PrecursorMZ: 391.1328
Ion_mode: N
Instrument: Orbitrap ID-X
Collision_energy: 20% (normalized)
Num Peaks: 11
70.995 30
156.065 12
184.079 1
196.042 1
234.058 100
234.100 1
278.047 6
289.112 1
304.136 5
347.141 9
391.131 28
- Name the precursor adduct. [M-H]-
- Proposed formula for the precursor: C19H23N2O5S-
- Fragment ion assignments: 347.141 C18H23N2O3S-, 156.065 C7H10NO3-
- Determine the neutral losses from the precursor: CO2 (carbon dioxide) to 347.141
- Best-fit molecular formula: C19H24N2O5S
- Degrees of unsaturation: 9
- Class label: Carboxylic acids and derivatives / Amino acids, peptides, and analogues
- What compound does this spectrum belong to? EiM08-12818
- Top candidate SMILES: COc1ccc(-c2nc(C)c(C(=O)NC(CC(C)C)C(=O)O)s2)cc1OC
